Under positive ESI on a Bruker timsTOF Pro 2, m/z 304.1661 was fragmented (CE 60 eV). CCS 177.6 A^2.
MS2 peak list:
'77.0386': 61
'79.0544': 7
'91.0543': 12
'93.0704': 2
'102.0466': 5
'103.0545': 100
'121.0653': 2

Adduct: [M+H]+
Precursor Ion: C16H22N3O3+
Formula: C16H21N3O3
Rdbe: 8
Smiles: OCC(NCc1noc(C2CCOCC2)n1)c1ccccc1
